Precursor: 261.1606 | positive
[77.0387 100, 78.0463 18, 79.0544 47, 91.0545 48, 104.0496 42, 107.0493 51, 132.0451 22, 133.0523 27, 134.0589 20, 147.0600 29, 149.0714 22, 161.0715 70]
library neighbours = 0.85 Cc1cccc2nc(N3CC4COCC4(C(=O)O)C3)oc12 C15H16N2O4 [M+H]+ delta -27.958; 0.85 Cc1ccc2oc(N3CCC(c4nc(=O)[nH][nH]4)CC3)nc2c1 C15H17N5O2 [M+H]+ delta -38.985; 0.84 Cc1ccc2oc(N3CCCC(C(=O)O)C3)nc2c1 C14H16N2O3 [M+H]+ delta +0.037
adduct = [M+H]+
formula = C15H20N2O2
fragments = 161.0715 C9H9N2O+; 104.0496 C7H6N+; 91.0545 C7H7+; 79.0544 C6H7+; 77.0387 C6H5+
diagnostic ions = 77.0387 = phenyl
smiles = Cc1ccc2oc(N3CC(C)C(O)C(C)C3)nc2c1
instrument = Bruker timsTOF Pro 2
collision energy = 60 eV
ccs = 162.4
